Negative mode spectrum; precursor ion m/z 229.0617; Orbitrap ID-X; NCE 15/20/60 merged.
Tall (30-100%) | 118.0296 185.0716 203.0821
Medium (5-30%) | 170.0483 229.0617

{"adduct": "[M-H]-", "neutral_mass": "230.0691", "candidate_formulas": "C12H10N2O3 (-0.7 ppm), C5H16ClN4O2P (-4.2 ppm), C7H13F3N2OS (-4.7 ppm), C7H10F4N2O2 (+4.9 ppm); 10 CHNOPSFCl formulas within 5 ppm", "formula": "C12H10N2O3", "fragments": "185.0716 C11H9N2O-, 170.0483 C10H6N2O-", "groups": "carboxylic acid, methoxy, benzene ring, pyrimidine", "smiles": "c1(-c2ccccc2OC)ncc(C(=O)O)cn1"}
